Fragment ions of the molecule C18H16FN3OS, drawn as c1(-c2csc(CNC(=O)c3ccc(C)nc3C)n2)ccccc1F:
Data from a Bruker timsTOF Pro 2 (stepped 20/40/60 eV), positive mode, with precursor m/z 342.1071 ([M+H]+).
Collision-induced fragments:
77.039 / 8;
79.055 / 8;
106.066 / 50 <C7H8N+>;
134.061 / 100 <C8H8NO+>;
152.010 / 5;
163.087 / 5 <C9H11N2O+>;
180.028 / 3 <C9H7FNS+>;
192.028 / 4 <C10H7FNS+>;
342.108 / 35 <C18H17FN3OS+>
